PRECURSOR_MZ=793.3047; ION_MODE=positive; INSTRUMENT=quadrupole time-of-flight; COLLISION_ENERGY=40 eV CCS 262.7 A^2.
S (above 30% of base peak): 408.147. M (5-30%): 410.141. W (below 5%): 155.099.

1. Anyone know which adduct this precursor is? [2M+Na]+
2. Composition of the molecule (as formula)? C19H23N5O2S
